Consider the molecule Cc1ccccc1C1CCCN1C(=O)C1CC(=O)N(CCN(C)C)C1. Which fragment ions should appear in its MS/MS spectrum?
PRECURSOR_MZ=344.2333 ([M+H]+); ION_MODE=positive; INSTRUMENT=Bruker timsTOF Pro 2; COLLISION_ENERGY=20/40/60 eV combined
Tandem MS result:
LARGE (over 30%): [110.0605 [C6H8NO+] / 299.1760 [C18H23N2O2+] / 344.2344 [C20H30N3O2+]]
MEDIUM (5 to 30%): [82.0652 [C5H8N+] / 105.0703 [C8H9+] / 145.1018 [C11H13+]]
SMALL (up to 5%): [117.0703 [C9H9+] / 130.0781 [C10H10+]]
CCS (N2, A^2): 183.9
